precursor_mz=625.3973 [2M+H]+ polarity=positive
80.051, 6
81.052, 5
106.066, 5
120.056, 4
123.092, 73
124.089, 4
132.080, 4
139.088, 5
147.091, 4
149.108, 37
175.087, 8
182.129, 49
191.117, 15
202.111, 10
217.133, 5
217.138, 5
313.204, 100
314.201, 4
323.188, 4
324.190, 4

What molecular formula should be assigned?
C18H24N4O
Which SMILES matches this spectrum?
Cc1n[nH]c(C)c1C(C)CC(=O)N1CCCC1c1cccnc1
Identity:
3-(3,5-dimethyl-1H-pyrazol-4-yl)-1-[2-(pyridin-3-yl)pyrrolidin-1-yl]butan-1-one
MS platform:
Bruker timsTOF Pro 2
Which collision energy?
60 eV
CCS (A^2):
244.5
